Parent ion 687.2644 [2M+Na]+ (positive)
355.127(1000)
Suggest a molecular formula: C17H20N2O5
Looking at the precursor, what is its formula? C34H40N4NaO10+
Number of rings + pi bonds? 9
MS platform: Bruker timsTOF Pro 2
CE: 40 eV
CCS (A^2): 240.7
